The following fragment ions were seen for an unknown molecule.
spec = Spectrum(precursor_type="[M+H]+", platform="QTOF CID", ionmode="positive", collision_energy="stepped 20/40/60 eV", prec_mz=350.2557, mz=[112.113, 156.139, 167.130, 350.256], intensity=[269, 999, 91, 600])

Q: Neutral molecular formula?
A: C18H31N5O2
Q: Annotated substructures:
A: amide; secondary amine; aniline nitrogen; piperazine; pyrazole
Q: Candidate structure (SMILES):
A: n1(C)cc(N2CCN(C(=O)C(NC3CCOCC3)C(C)C)CC2)cn1
Q: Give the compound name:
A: 3-methyl-1-[4-(1-methyl-1H-pyrazol-4-yl)piperazin-1-yl]-2-[(oxan-4-yl)amino]butan-1-one
